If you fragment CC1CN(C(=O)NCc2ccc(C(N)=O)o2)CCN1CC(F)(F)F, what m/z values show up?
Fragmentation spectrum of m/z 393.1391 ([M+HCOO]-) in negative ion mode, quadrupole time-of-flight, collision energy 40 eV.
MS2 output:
<pre>
> 95.061:6
> 121.077:16
> 121.099:4
> 122.027:6
> 165.031:100
> 175.089:13
> 256.130:6
> 327.127:91
> 347.135:47
> 348.131:8
</pre>
Ion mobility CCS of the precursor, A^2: 182.5
